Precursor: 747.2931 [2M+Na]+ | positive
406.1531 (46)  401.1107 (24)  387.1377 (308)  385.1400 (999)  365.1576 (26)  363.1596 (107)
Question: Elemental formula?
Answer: C18H23ClN4O2
Question: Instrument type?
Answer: Bruker timsTOF Pro 2
Question: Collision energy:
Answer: 20/40/60 eV combined
Question: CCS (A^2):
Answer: 275.8
